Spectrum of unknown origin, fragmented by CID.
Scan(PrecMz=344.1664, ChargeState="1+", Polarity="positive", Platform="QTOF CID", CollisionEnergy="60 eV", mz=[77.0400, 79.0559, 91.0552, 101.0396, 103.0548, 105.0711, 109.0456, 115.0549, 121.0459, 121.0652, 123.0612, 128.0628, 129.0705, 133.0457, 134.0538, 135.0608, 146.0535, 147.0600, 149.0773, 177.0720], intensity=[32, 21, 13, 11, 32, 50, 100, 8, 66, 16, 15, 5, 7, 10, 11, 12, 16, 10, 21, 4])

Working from [M+H]+: M = 344.1664 - 1.0073 = 343.1591 Da.
46 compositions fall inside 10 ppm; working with C20H22FNO3 (+2.2 ppm; RDBE 10).
Product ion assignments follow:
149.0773 C10H10F+, loss of C10H13NO3
146.0535 C10H7F+, loss of C10H16NO3
135.0608 C9H8F+, loss of C11H15NO3
134.0538 C9H7F+, loss of C11H16NO3
123.0612 C8H8F+, loss of C12H15NO3
121.0652 C8H9O+, loss of C12H14FNO2
121.0459 C8H6F+, loss of C12H17NO3
109.0456 C7H6F+, loss of C13H17NO3; fluorobenzyl
103.0548 C8H7+, loss of C12H16FNO3
Substructures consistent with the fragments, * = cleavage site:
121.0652 *Cc1cccc(CO)c1
103.0548 *Cc1cccc(C*)c1
Output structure O=C(NCc1cccc(CO)c1)C1(c2ccc(F)cc2)CCOCC1, formula C20H22FNO3.
